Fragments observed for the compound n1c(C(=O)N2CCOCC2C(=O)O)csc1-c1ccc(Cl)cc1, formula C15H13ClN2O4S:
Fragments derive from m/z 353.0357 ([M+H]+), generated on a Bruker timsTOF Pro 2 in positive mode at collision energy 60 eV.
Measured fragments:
mz,intensity,formula
110.9999,118,C6H4Cl+
123.0002,77,
150.0112,999,
159.0143,349,
162.0114,145,
166.9721,125,
193.9832,930,C9H5ClNS+
221.9782,417,C10H5ClNOS+
